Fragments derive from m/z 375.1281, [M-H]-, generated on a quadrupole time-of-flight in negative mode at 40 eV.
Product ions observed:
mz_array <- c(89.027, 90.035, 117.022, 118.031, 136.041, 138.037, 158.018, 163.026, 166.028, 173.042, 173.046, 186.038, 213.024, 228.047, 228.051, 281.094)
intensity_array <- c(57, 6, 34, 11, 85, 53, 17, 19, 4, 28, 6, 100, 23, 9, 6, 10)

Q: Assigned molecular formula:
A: C18H18F2N4O3
Q: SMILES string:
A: CCn1nnc2cc(C(=O)NCc3ccc(OC(F)F)c(OC)c3)ccc21
Q: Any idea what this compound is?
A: N-{[4-(difluoromethoxy)-3-methoxyphenyl]methyl}-1-ethyl-1H-1,2,3-benzotriazole-5-carboxamide
